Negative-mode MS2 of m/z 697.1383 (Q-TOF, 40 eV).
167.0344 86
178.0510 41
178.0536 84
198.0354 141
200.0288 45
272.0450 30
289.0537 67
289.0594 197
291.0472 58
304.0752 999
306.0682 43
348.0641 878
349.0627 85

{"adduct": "[2M-H]-", "neutral_mass": "349.0717", "formula": "C17H16ClNO5", "fragments": "348.0641 C17H15ClNO5-; 304.0752 C16H15ClNO3-; 178.0510 C9H8NO3-", "groups": "carboxylic acid, amide, phenol, methoxy, benzene ring, aryl chloride", "name": "2-{N-[(4-chlorophenyl)methyl]-1-(2-hydroxy-5-methoxyphenyl)formamido}acetic acid", "smiles": "COc1ccc(O)c(C(=O)N(CC(=O)O)Cc2ccc(Cl)cc2)c1"}
